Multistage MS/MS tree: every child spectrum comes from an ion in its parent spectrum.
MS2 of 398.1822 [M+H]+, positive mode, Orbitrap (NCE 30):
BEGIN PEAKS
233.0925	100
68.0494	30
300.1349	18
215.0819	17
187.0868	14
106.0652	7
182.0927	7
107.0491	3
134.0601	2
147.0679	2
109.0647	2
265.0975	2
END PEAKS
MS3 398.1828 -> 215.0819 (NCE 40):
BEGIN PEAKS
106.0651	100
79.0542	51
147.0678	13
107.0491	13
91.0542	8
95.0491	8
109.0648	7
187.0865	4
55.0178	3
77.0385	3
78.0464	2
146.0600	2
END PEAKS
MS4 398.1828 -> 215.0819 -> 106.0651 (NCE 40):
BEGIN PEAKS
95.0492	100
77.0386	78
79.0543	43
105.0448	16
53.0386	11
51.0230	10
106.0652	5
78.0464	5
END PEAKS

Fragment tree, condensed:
C20H24N5O4+ -(C8H13N3O2)-> C12H11N2O2+ -(C5H3NO2)-> C7H8N+
Formula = C20H23N5O4
Smiles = CCc1nnc(C2CC(O)CN2C(=O)C2=NN(c3cccc(C)c3)C(=O)CC2)o1
